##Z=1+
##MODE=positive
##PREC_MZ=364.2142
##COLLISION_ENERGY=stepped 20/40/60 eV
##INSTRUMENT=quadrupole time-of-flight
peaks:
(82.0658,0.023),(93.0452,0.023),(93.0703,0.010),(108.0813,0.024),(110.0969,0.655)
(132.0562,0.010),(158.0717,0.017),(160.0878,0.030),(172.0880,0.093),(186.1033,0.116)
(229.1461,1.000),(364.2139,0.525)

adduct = [M+H]+
neutral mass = 363.2059
precursor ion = C21H26N5O+
fragments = 229.1461 C13H17N4+; 186.1033 C11H12N3+; 172.0880 C10H10N3+; 160.0878 C9H10N3+; 110.0969 C7H12N+
formula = C21H25N5O
rdbe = 12
groups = amide, tertiary amine, benzene ring, pyridine, piperidine
name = N-(2-methylphenyl)-2-(4-{[1,2,4]triazolo[4,3-a]pyridin-3-yl}piperidin-1-yl)propanamide
smiles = Cc1ccccc1NC(=O)C(C)N1CCC(c2nnc3ccccn23)CC1
